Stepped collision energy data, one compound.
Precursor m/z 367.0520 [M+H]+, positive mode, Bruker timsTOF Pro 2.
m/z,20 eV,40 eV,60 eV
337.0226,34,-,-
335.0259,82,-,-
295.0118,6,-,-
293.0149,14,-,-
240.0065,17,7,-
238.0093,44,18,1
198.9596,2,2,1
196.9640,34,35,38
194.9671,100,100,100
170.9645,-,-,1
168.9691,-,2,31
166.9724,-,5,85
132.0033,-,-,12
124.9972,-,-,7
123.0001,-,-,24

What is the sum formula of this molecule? C16H15ClN2O4S
Tentative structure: COC(=O)CC1C(=O)NCCN1C(=O)c1sc2ccccc2c1Cl
